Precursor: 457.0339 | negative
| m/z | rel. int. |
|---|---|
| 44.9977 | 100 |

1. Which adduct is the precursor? [M+HCOO]-
2. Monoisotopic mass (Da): 412.0357
3. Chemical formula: C19H17BrN4S
4. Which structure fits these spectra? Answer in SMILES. Brc1ccc(-c2nnc3sc(CNCCc4ccccc4)cn23)cc1
5. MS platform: Orbitrap ID-X
6. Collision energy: NCE 15%
